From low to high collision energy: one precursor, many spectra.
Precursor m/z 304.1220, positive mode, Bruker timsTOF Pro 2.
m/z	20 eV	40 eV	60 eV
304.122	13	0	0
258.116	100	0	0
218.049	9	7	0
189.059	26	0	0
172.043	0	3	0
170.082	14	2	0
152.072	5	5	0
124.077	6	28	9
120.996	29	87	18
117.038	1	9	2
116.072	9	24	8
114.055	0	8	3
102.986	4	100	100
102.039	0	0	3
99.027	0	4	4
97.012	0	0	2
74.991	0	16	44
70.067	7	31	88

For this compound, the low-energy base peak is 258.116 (C12H20NO3S+) and the high-energy base peak is 102.986 (C3H3O2S+).
adduct	[M+H]+
formula	C13H21NO5S
smiles	O=C(O)C1CCCN1C(=O)CCS(=O)(=O)C1CCCC1
name	(2R)-1-[3-(cyclopentanesulfonyl)propanoyl]pyrrolidine-2-carboxylic acid
